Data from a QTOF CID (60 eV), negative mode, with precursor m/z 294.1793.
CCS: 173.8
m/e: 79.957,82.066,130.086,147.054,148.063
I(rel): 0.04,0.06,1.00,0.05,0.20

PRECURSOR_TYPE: [M-H]-
Molecule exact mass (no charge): 295.1896
Formula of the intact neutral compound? C15H25N3O3
Give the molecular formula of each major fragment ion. 148.063 C8H8N2O-, 147.054 C8H7N2O-, 130.086 C6H12NO2-, 82.066 C5H8N-
Can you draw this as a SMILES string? Cc1nn(C)c(C)c1CCC(=O)NC(CC(C)C)C(=O)O
